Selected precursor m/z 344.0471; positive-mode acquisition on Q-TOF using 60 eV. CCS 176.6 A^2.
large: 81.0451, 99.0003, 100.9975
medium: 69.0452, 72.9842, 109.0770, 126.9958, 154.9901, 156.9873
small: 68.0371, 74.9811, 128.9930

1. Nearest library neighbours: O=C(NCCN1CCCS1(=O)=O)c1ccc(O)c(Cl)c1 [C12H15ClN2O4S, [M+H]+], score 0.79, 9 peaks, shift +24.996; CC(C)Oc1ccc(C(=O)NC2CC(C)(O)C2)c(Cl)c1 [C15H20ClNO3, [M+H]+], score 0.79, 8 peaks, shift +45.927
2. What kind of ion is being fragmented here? [M+H]+
3. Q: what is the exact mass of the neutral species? 343.0394
4. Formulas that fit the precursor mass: C13H14ClN3O4S (+1.4 ppm), C10H16F2N3O2PS2 (+2.5 ppm), C15H15Cl2NO4 (+5.9 ppm), C12H11FN3O6P (+8.4 ppm), C16H16Cl2FNS (+9.8 ppm); 114 CHNOPSFCl formulas within 10 ppm
5. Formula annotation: C13H14ClN3O4S
6. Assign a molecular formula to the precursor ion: C13H15ClN3O4S+
7. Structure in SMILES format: O=C(O)c1cc(Cl)cc(S(=O)(=O)NCCCn2cccn2)c1
8. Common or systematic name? 3-chloro-5-{[3-(1H-pyrazol-1-yl)propyl]sulfamoyl}benzoic acid
